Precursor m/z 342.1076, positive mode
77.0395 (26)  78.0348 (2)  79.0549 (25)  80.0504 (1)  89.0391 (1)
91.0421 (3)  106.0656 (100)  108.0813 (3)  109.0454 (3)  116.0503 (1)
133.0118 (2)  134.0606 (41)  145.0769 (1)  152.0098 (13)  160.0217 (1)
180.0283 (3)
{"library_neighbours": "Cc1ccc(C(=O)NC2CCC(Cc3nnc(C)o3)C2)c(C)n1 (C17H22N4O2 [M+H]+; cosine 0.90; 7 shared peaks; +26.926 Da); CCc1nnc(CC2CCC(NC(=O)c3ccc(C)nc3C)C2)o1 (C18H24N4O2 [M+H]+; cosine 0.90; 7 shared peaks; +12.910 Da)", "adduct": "[M+H]+", "formula": "C18H16FN3OS", "fragments": "134.0606 C8H8NO+, 106.0656 C7H8N+, 91.0421 C6H5N+", "smiles": "c1(F)ccccc1-c1csc(CNC(=O)c2ccc(C)nc2C)n1", "instrument": "Bruker timsTOF Pro 2", "collision_energy": "60 eV", "ccs": "182.1"}
